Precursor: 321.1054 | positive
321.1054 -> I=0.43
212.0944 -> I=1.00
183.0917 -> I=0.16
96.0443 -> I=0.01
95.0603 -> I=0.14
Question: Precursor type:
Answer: [M+H]+
Question: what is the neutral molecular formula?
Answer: C19H16N2OS
Question: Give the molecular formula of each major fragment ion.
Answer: 212.0944 C13H12N2O+; 183.0917 C12H11N2+; 95.0603 C5H7N2+
Question: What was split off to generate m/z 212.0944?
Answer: C6H5S
Question: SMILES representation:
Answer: O=C(Nc1ccncc1)C(Sc1ccccc1)c1ccccc1
Question: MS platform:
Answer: Orbitrap ID-X
Question: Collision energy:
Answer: NCE 20
